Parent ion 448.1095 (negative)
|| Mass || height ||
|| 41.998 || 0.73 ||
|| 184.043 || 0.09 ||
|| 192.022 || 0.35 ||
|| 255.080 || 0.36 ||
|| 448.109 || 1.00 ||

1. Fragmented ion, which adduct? [M-H]-
2. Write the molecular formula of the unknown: C21H24ClN3O4S
3. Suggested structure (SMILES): CCN(CC)S(=O)(=O)c1ccc(C(=O)NC2CC(=O)N(c3ccc(Cl)cc3)C2)cc1
4. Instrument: Orbitrap ID-X
5. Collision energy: merged NCE 20/45/60
